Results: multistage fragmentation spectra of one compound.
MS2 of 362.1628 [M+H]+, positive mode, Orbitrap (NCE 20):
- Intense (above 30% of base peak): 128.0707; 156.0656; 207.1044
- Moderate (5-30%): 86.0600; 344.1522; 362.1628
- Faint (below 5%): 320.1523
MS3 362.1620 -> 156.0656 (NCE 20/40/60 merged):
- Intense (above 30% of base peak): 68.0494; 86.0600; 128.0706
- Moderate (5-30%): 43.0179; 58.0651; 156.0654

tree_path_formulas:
C17H21FN5O3+ -(C10H11FN4)-> C7H10NO3+
{"formula": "C17H20FN5O3", "smiles": "CC(=O)N1CC(O)CC1C(=O)Nc1nnn(Cc2ccccc2F)c1C"}
